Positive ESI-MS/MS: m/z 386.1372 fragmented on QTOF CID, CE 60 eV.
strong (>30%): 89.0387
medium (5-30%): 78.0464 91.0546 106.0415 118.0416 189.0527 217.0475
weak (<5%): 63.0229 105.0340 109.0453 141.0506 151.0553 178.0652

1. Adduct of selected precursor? [M+H]+
2. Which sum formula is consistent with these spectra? C22H18F3NO2
3. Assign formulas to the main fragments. 217.0475 C10H8F3O2+; 189.0527 C9H8F3O+; 89.0387 C7H5+
4. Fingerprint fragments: 105.0340 = benzoyl, 91.0546 = benzyl/tropylium
5. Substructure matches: amide, benzene ring, trifluoromethyl
6. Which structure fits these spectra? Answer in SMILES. O=C(Nc1ccccc1-c1ccccc1)c1ccc(COCC(F)(F)F)cc1
7. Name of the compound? N-{[1,1'-biphenyl]-2-yl}-4-[(2,2,2-trifluoroethoxy)methyl]benzamide
